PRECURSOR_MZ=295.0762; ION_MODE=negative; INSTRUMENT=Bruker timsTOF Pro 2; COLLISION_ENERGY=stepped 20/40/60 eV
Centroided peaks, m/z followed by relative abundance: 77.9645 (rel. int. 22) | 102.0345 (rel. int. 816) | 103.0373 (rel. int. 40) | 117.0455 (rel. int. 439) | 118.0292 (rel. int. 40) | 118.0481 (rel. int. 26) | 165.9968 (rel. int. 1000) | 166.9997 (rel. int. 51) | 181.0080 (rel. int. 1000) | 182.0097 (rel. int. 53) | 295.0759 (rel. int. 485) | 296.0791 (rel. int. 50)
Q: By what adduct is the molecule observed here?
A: [M-H]-
Q: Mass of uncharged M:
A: 296.0831
Q: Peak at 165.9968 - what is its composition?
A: C7H4NO2S-
Q: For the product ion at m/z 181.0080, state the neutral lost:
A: C6H10O2
Q: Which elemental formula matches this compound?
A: C13H16N2O4S
Q: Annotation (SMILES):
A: CC(C)CC(NS(=O)(=O)c1cccc(C#N)c1)C(=O)O
